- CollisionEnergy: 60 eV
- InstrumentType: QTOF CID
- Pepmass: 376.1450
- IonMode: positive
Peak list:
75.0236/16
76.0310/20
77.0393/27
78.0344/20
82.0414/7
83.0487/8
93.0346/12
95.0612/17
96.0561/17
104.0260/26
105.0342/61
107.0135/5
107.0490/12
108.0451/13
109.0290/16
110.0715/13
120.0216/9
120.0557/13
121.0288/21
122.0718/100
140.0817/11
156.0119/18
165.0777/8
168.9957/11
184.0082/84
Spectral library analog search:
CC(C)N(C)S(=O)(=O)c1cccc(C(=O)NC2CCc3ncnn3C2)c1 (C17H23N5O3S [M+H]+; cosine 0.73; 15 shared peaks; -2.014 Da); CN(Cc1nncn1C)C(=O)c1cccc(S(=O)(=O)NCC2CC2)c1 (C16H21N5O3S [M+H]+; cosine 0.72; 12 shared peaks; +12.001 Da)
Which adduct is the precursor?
[M+H]+
Which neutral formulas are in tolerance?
C11H20F3N5O6 (+3.1 ppm), C17H21N5O3S (+3.2 ppm), C11H26N3O9P (-7.8 ppm), C17H24F2NO4P (-9.0 ppm), C18H24ClF2NO3 (-9.5 ppm); 97 CHNOPSFCl formulas within 10 ppm
Neutral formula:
C17H21N5O3S
Composition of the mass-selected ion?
C17H22N5O3S+
Substructure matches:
amide; sulfonamide; benzene ring
Tentative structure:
O=C(NC1CCc2ncnn2C1)c1cccc(S(=O)(=O)NCC2CC2)c1
